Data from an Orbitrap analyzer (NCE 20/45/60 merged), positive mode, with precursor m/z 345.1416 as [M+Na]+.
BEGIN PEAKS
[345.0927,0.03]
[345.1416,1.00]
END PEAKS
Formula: C16H22N2O5
